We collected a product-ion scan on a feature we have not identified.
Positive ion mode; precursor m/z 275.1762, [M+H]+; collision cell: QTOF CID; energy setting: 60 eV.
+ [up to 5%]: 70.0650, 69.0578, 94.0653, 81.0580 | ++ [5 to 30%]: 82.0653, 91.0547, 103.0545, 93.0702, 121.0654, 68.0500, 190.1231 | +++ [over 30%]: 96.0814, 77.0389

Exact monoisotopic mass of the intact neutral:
274.1681
Which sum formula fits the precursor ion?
C16H23N2O2+
Key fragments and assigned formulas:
121.0654 C8H9O+, 103.0545 C8H7+, 96.0814 C6H10N+, 93.0702 C7H9+, 91.0547 C7H7+, 82.0653 C5H8N+, 77.0389 C6H5+, 68.0500 C4H6N+
Composition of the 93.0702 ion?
C7H9+
Loss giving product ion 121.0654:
C8H14N2O
Which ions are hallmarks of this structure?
77.0389 = phenyl; 70.0650 = pyrrolinium (proline/pyrrolidine immonium)
What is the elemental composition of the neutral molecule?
C16H22N2O2
Index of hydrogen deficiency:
7
Key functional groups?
amide, tertiary amine, benzene ring, pyrrolidine
Structure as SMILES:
c1ccccc1OCCN1CCCC1C(=O)NC1CC1
Proper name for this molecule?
N-cyclopropyl-1-(2-phenoxyethyl)pyrrolidine-2-carboxamide
